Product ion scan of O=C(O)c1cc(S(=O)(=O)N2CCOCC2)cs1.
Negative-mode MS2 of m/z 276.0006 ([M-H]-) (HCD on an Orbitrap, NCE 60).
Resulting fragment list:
mz,intensity,formula
56.9799,98,
63.9619,179,O2S-
64.9697,128,HO2S-
80.9799,40,C4HS-
82.9955,999,C4H3S-
97.0112,77,
98.9905,22,C4H3OS-
124.0220,200,
146.9573,325,C4H3O2S2-
150.0223,83,C4H8NO3S-
162.9522,30,C4H3O3S2-
187.9837,123,C6H6NO2S2-
